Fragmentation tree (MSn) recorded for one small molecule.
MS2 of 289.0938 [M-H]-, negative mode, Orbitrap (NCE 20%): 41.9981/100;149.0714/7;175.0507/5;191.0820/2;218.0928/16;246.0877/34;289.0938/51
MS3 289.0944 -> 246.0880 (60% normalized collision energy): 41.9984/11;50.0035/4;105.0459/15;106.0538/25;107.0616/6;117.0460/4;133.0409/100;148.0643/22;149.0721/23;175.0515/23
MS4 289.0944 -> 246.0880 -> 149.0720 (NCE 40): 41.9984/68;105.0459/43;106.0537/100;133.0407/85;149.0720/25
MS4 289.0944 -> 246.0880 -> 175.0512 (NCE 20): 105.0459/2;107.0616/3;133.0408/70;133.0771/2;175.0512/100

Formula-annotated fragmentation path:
C13H13N4O4- -(CHNO)-> C12H12N3O3- -(C4H3NO2)-> C8H9N2O-
C13H13N4O4- -(CHNO)-> C12H12N3O3- -(C3H5NO)-> C9H7N2O2-
Top-ranked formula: C13H14N4O4. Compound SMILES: CC(=O)Nc1ccc(NC(=O)CN2CC(=O)NC2=O)cc1.
